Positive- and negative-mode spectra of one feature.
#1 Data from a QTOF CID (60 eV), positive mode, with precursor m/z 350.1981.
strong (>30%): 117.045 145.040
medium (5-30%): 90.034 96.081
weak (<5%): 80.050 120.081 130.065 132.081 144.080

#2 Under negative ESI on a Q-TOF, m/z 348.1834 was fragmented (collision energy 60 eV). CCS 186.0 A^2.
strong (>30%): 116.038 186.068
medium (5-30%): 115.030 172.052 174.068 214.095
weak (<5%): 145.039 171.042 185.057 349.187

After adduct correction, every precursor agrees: 349.1908 from 350.1981 as [M+H]+, 349.1907 from 348.1834 as [M-H]-.
- Formula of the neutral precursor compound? C20H23N5O
- MS2 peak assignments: from the [M-H]- precursor, 186.068 C10H8N3O-, 174.068 C9H8N3O-, 172.052 C9H6N3O-, 116.038 C7H4N2-, 115.030 C7H3N2-
- SMILES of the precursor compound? CN(CC1CCN(C)C1c1cccnc1)C(=O)c1ccc2[nH]cnc2c1
